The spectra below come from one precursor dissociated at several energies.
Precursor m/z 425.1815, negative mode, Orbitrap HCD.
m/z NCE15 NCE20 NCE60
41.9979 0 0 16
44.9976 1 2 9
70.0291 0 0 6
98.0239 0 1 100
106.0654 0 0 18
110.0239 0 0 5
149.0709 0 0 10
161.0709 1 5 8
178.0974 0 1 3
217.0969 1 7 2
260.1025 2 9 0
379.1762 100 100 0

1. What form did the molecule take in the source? [M+HCOO]-
2. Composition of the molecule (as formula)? C21H24N4O3
3. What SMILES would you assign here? O=C(CCNC(=O)C1CC(=O)N(Cc2ccccc2)C1)NCc1cccnc1
